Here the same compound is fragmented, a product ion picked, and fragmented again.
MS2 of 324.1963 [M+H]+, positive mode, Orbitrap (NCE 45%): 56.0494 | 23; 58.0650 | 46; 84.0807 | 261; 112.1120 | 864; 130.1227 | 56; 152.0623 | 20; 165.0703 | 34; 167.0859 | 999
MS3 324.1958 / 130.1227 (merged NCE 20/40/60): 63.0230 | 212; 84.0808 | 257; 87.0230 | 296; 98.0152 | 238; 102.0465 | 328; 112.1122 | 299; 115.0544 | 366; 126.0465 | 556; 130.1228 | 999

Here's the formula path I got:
C21H26NO2+, minus C14H10O gives C7H16NO+
What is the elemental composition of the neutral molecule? C21H25NO2. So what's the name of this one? piperidolate. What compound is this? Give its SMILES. CCN1CCCC(OC(=O)C(c2ccccc2)c2ccccc2)C1.
